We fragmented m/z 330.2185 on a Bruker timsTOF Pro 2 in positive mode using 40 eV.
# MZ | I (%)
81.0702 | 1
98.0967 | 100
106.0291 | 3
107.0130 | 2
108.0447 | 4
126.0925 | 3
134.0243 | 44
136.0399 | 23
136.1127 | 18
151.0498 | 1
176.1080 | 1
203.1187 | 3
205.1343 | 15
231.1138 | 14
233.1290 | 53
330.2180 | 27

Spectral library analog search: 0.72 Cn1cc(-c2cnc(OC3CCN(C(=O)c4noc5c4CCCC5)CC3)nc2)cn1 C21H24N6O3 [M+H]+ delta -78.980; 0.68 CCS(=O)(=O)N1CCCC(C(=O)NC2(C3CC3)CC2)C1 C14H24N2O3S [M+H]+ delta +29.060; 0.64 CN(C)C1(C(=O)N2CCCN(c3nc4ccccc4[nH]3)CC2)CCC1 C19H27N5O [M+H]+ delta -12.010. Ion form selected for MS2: [M+H]+. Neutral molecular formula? C19H27N3O2. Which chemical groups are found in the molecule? amide; pyridine. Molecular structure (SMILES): O=C(c1cncc(C(=O)N2CCCCCC2)c1)N1CCCCCC1. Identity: 1-[5-(azepane-1-carbonyl)pyridine-3-carbonyl]azepane.
